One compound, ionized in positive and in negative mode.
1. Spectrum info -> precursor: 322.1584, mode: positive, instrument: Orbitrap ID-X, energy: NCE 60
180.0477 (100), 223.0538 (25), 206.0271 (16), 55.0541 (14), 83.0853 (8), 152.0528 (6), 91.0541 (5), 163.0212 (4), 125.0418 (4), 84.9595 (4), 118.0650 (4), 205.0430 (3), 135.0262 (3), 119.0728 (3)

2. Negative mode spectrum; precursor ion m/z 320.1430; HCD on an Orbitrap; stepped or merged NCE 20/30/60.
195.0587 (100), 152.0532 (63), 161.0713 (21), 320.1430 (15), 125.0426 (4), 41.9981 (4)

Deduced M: 321.1511 from 322.1584 as [M+H]+, 321.1503 from 320.1430 as [M-H]-.
Which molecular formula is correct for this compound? C16H23N3O2S. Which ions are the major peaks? from the [M+H]+ precursor, 223.0538 C10H11N2O2S+; 206.0271 C10H8NO2S+; 180.0477 C9H10NOS+; 83.0853 C6H11+; 55.0541 C4H7+. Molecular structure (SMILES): NC(=O)c1c(NC(=O)NC2CCCCC2)sc2c1CCCC2.
